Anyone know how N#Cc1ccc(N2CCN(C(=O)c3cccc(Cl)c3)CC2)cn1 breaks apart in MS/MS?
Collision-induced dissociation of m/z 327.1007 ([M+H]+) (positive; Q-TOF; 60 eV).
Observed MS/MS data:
strong (>30%): 111.0002 [C6H4Cl+] 138.9969
medium (5-30%): 75.0234 [C6H3+]
weak (<5%): 132.0566 74.0156 [C6H2+] 129.0106
